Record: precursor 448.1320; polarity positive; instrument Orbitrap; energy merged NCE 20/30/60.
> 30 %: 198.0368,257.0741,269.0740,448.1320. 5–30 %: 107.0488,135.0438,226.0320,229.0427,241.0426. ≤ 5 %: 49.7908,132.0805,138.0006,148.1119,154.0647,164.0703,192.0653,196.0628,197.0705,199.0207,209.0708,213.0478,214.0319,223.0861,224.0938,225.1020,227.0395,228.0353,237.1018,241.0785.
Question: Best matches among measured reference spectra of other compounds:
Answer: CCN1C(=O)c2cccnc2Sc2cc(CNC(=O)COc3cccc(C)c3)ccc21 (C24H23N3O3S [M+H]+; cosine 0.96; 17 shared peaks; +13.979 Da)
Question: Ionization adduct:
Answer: [M+H]+
Question: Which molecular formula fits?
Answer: C24H21N3O4S
Question: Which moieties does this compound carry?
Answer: amide; lactam; benzene ring; pyridine
Question: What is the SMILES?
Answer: CCN1C(=O)c2cccnc2Sc2cc(CNC(=O)C3COc4ccccc4O3)ccc21
